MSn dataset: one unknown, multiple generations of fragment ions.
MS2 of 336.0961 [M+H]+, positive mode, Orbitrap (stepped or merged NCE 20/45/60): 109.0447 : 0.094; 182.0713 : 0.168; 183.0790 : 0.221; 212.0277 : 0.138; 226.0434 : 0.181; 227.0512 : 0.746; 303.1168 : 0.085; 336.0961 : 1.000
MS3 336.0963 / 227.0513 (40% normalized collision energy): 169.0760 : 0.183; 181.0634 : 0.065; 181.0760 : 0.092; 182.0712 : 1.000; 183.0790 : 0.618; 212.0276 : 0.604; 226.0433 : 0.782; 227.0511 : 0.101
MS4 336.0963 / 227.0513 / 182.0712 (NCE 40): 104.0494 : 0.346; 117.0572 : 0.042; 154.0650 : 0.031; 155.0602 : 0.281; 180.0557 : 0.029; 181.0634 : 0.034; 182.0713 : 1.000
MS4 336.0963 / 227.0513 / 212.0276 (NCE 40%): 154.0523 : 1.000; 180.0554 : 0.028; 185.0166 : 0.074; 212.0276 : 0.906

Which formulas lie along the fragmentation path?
C19H15FN3S+, minus C7H6F gives C12H9N3S+, minus CHS gives C11H8N3+
C19H15FN3S+, minus C7H6F gives C12H9N3S+, minus CH3 gives C11H6N3S+
formula: C19H14FN3S
smiles: Cc1cc(-c2cccnc2)c(C#N)c(SCc2cccc(F)c2)n1
